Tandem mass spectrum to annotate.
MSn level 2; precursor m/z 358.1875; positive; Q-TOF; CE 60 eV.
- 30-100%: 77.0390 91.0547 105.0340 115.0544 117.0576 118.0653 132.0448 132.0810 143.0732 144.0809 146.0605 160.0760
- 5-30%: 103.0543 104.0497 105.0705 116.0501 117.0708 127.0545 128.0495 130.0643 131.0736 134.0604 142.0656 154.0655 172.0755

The [M+H]+ assignment implies a neutral mass of 358.1875 - 1.0073 = 357.1802 Da.
45 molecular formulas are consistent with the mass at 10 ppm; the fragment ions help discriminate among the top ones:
C18H23N5O3 +0.4 ppm, 100%
C12H24N9O2P +3.3 ppm, 97%
C16H22F3N5O +7.2 ppm, 99%
The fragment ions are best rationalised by C18H23N5O3 (delta +0.4 ppm, RDBE 10).
Sub-formulas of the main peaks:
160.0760 C10H10NO+, loss of C8H14N4O2
146.0605 C9H8NO+, loss of C9H16N4O2
144.0809 C10H10N+, loss of C8H14N4O3
132.0810 C9H10N+, loss of C9H14N4O3
117.0576 C8H7N+, loss of C10H17N4O3
115.0544 C9H7+, loss of C9H17N5O3
105.0340 C7H5O+, loss of C11H19N5O2; benzoyl
Fragment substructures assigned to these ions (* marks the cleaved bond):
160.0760 *c1ccccc1N1CCOCC1
105.0340 *C(=O)c1ccccc1*
Compound: Cc1n[nH]c(C2CN(C(=O)c3ccccc3N3CCOCC3)CCO2)n1; Formula: C18H23N5O3
